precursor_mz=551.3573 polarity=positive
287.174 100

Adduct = [2M+Na]+
Neutral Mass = 264.1838
Formula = C15H24N2O2
Fragments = 287.174 C15H24N2NaO2+
Instrument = Bruker timsTOF Pro 2
Collision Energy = 60 eV
Ccs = 249.5
